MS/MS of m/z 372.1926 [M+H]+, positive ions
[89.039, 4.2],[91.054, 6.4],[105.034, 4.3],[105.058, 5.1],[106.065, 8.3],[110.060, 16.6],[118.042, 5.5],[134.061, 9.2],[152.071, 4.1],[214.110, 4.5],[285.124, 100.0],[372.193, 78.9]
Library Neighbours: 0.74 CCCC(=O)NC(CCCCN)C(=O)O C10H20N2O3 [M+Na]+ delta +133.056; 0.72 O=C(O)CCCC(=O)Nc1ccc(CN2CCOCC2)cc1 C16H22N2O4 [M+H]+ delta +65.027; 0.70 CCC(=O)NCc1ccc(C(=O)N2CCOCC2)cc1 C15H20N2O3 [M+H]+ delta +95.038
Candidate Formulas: C13H22F5N7 (-1.0 ppm), C21H21N7 (-1.4 ppm), C20H25N3O4 (+2.2 ppm), C14H27F2N3O6 (-4.0 ppm), C14H30FN3O5S (-10.0 ppm); 60 CHNOPSFCl formulas within 10 ppm
Formula: C20H25N3O4
Fragments: 285.124 C16H17N2O3+, 214.110 C13H14N2O+, 134.061 C8H8NO+, 110.060 C6H8NO+, 106.065 C7H8N+, 105.058 C7H7N+, 105.034 C7H5O+, 91.054 C7H7+
Neutral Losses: C4H9NO (morpholine) to 285.124
Diagnostic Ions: 105.034 = benzoyl; 91.054 = benzyl/tropylium
Groups: amide; benzene ring; morpholine
Smiles: Cc1noc(C)c1CCC(=O)NCc1ccc(C(=O)N2CCOCC2)cc1
Name: 3-(3,5-dimethyl-1,2-oxazol-4-yl)-N-{[4-(morpholine-4-carbonyl)phenyl]methyl}propanamide
Instrument: Bruker timsTOF Pro 2
Collision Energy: stepped 20/40/60 eV
Ccs: 180.5
